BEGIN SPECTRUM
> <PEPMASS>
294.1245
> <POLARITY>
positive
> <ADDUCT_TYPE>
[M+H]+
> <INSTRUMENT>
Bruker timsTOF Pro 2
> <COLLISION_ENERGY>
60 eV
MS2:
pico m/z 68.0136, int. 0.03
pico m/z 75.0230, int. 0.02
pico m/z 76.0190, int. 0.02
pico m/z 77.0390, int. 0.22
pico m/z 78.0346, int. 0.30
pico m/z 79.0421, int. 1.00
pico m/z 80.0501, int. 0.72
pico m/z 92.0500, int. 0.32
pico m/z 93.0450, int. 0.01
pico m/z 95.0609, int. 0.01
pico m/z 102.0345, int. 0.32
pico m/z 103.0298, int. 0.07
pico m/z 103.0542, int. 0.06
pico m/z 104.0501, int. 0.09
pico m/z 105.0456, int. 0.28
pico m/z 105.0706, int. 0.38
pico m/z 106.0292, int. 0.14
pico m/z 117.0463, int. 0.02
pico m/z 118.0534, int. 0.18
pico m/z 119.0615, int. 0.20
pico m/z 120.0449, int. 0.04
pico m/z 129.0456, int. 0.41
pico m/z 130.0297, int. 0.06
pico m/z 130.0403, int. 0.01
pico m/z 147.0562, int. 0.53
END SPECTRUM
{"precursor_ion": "C17H16N3O2+", "diagnostic_ions": "77.0390 = phenyl", "formula": "C17H15N3O2", "groups": "amide, benzene ring, pyridine", "smiles": "Cc1ccc(CNC(=O)c2cc(-c3cccnc3)on2)cc1"}
